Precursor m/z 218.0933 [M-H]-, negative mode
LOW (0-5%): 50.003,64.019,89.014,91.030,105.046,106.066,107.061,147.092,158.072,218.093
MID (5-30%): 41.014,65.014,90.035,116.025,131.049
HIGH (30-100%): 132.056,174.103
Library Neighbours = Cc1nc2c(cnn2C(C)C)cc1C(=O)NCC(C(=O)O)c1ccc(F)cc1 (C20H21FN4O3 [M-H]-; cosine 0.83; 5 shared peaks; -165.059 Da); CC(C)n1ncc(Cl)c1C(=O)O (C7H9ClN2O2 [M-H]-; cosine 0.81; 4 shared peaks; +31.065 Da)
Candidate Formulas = C11H13N3O2 (-0.9 ppm), C6H14ClN7 (+3.0 ppm)
Formula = C11H13N3O2
Rdbe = 7
Smiles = Cc1cc(C(=O)O)c2cnn(C(C)C)c2n1
Instrument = Orbitrap ID-X, MSn scans merged into one pseudo-MS2
Collision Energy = NCE 20/30/40/60 merged
